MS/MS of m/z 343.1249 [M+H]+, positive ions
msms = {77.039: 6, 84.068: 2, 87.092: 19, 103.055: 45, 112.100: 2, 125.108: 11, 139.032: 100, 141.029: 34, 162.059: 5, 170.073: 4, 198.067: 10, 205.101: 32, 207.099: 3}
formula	C16H23ClN2O2S
smiles	CC(c1cccc(Cl)c1)N1CCN(C2CCS(=O)(=O)C2)CC1
name	3-{4-[1-(3-chlorophenyl)ethyl]piperazin-1-yl}-1lambda6-thiolane-1,1-dione
instrument	Bruker timsTOF Pro 2
collision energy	40 eV
ccs	176.7
